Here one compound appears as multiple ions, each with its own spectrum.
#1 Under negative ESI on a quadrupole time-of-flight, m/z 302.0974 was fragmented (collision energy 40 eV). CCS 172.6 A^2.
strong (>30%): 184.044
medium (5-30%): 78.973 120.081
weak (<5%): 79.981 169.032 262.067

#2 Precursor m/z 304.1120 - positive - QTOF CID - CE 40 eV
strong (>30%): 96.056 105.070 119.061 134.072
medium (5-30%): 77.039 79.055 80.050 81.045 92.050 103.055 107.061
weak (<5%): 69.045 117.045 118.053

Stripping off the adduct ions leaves 303.1047 from 302.0974 as [M-H]-, 303.1047 from 304.1120 as [M+H]+.
Formula: C15H17N3O2S
Fragments: from the [M+H]+ precursor, 134.072 C7H8N3+, 119.061 C7H7N2+, 107.061 C6H7N2+, 105.070 C8H9+, 96.056 C4H6N3+
Smiles: C#CCn1cc(CNS(=O)(=O)c2ccccc2CC)cn1
